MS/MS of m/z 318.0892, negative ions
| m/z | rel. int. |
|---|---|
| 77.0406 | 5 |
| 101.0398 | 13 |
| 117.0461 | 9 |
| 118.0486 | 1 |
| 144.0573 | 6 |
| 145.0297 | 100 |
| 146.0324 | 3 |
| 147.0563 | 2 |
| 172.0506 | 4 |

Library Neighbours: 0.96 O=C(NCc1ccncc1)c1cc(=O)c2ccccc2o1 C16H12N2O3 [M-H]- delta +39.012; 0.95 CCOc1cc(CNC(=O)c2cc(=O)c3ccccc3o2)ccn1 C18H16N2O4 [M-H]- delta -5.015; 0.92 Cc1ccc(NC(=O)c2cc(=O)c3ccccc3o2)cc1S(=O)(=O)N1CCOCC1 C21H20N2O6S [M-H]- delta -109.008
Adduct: [M-H]-
Formula: C18H13N3O3
Precursor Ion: C18H12N3O3-
Rdbe: 14
Smiles: O=C(NCc1nc2ccccc2[nH]1)c1cc(=O)c2ccccc2o1
Instrument: Bruker timsTOF Pro 2
Collision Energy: 40 eV
Ccs: 177.3
